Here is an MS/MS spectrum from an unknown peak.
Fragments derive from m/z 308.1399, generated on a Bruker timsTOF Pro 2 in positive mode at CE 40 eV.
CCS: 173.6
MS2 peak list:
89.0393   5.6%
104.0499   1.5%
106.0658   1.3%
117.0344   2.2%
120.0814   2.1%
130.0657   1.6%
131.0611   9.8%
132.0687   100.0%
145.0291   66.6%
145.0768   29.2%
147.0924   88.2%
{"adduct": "[M+H]+", "formula": "C18H17N3O2", "smiles": "Cc1ccnc(C(NC(=O)c2coc3ccccc23)C2CC2)n1", "name": "N-[cyclopropyl(4-methylpyrimidin-2-yl)methyl]-1-benzofuran-3-carboxamide"}
